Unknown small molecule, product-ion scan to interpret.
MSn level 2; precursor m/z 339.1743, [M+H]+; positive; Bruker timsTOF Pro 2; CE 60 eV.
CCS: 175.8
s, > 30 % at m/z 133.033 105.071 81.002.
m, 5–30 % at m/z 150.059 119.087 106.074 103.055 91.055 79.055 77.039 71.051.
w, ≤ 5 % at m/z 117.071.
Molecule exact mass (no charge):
338.1664
Determine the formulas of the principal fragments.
150.059 C5H12NO2S+; 133.033 C5H9O2S+; 81.002 CH5O2S+
Determine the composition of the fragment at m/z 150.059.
C5H12NO2S+
What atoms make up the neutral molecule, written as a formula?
C17H26N2O3S
Sum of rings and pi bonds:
6
Key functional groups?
sulfone, urea, benzene ring
Candidate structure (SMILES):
Cc1ccc(C(C)(C)CNC(=O)NCC2(S(C)(=O)=O)CC2)cc1
